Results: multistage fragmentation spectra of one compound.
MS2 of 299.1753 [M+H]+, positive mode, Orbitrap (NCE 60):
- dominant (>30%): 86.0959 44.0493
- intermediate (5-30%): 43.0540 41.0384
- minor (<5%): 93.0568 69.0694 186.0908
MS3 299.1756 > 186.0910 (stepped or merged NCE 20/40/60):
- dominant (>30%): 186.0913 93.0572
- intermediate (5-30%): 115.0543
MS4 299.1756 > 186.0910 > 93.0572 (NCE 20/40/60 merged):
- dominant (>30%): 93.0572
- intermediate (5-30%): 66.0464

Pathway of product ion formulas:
C18H23N2O2+ -(C6H11NO)-> C12H12NO+ -(C6H5O)-> C6H7N+
formula: C18H22N2O2
smiles: CC(C)CC(N)C(=O)Nc1ccc(Oc2ccccc2)cc1
